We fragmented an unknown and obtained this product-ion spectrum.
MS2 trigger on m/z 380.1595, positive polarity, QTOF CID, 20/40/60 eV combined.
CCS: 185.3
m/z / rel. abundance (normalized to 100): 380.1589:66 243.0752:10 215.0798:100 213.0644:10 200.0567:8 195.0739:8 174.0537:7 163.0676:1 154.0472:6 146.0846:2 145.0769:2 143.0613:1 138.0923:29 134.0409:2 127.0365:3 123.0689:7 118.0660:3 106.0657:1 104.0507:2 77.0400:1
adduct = [M+H]+
formula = C19H20F3N3O2
smiles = COc1cccc(C)c1NC(=O)C1CCc2nc(C)nc(C(F)(F)F)c2C1
